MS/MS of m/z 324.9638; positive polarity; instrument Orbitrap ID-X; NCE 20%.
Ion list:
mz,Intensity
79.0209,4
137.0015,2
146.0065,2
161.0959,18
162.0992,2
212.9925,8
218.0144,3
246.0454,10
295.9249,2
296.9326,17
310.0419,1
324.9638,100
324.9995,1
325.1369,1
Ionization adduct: [M+H]+. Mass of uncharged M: 323.9568. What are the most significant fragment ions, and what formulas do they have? 296.9326 C10H6BrN2O2S+, 246.0454 C12H10N2O2S+, 218.0144 C10H6N2O2S+. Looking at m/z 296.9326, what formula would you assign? C10H6BrN2O2S+. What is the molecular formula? C12H9BrN2O2S. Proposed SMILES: O(CC)c1c(Br)ccc2c1sc1nc[nH]c(=O)c12.
